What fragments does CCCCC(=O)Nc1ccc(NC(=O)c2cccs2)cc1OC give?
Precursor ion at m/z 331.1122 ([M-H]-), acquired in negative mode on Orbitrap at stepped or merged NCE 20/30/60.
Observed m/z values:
HIGH: 82.9955 [C4H3S-], 175.0140, 247.1079 [C13H15N2O3-], 331.1113 [C17H19N2O3S-] | MID: 148.0270, 189.1025 [C11H13N2O-], 215.0816 [C12H11N2O2-] | LOW: 120.0322, 149.0348, 231.0223 [C11H7N2O2S-], 232.0301 [C11H8N2O2S-], 232.0845 [C12H12N2O3-]
